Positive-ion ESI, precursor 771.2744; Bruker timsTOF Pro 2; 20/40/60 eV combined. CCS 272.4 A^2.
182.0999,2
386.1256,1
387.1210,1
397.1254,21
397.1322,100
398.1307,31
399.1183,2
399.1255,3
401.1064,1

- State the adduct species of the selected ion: [2M+Na]+
- What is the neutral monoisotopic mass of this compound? 374.1413
- Give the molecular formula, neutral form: C18H22N4O3S
- Rings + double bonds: 10
- Which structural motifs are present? amide, benzene ring, piperazine
- Structure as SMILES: CC(C)Cc1nsc(N2CCN(C(=O)c3ccc4c(c3)OCO4)CC2)n1
